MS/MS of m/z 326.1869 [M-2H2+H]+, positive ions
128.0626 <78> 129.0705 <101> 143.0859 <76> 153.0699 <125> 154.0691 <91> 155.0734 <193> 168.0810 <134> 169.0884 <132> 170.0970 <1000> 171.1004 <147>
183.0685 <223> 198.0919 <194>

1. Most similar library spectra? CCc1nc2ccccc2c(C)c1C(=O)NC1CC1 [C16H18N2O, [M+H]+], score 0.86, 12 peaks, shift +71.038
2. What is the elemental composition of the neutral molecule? C19H27N3O2
3. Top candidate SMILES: CC(C)OCc1noc(CN2CC(C)(C)CC2c2ccccc2)n1
4. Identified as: 5-[(4,4-dimethyl-2-phenylpyrrolidin-1-yl)methyl]-3-[(propan-2-yloxy)methyl]-1,2,4-oxadiazole
5. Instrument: Bruker timsTOF Pro 2
6. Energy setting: 60 eV
7. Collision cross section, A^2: 187.3
